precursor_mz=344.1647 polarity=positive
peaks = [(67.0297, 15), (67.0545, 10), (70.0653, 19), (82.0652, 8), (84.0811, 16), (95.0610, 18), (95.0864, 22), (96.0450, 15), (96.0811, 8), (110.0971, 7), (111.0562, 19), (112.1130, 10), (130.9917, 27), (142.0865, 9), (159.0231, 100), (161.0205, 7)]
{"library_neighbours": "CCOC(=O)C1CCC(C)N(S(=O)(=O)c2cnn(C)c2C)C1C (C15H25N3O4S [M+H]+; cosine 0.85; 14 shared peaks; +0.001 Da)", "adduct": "[M+H]+", "neutral_mass": "343.1566", "formula": "C15H25N3O4S", "diagnostic_ions": "84.0811 = tetrahydropyridinium (piperidine type)", "groups": "ester, sulfonamide, piperidine, pyrazole", "smiles": "CCOC(=O)C1CCC(C)N(S(=O)(=O)c2cnn(CC)c2)C1C", "instrument": "Bruker timsTOF Pro 2", "collision_energy": "60 eV", "ccs": "175.2"}
